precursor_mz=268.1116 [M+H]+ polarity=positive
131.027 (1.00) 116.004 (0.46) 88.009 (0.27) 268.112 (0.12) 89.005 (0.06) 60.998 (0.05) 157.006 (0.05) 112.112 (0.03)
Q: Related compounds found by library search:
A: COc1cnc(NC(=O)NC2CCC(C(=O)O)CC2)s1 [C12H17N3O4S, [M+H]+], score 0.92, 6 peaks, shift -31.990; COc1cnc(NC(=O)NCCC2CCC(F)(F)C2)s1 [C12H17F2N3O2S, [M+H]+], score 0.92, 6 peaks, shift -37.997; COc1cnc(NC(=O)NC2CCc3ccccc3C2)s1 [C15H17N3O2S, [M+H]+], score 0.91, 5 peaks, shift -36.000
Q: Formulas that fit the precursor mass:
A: C12H17N3O2S (+0.7 ppm), C20H13N (-1.8 ppm), C7H12F3N7O (-4.6 ppm), C9H15F2N3O4 (+4.7 ppm); 10 CHNOPSFCl formulas within 5 ppm
Q: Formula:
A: C12H17N3O2S
Q: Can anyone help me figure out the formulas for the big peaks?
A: 131.027 C4H7N2OS+; 116.004 C3H4N2OS+; 88.009 C2H4N2S+
Q: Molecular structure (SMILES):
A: COc1cnc(NC(=O)NCC2CC=CCC2)s1
Q: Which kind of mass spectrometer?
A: Orbitrap ID-X
Q: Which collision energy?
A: NCE 20/30/60 merged
